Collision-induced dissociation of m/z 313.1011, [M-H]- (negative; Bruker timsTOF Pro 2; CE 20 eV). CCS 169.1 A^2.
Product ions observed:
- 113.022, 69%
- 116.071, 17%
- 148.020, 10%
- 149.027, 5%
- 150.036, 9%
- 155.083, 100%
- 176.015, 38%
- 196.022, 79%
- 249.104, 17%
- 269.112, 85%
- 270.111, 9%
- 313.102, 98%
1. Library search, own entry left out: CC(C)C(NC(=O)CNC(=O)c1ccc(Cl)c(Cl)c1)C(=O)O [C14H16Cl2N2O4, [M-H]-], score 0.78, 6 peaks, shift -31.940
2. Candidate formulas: C14H16F2N2O4 (+1.8 ppm), C10H18N8S2 (-3.8 ppm), C9H19FN4O5S (+7.5 ppm), C11H20F2N2O4S (-8.9 ppm); 53 CHNOPSFCl formulas within 10 ppm
3. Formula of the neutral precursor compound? C14H16F2N2O4
4. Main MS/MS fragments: 269.112 C13H15F2N2O2-; 196.022 C9H4F2NO2-; 176.015 C9H3FNO2-; 155.083 C7H11N2O2-; 113.022 C6H3F2-
5. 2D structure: CC(C)N(CC(=O)O)C(=O)CNC(=O)c1ccc(F)cc1F
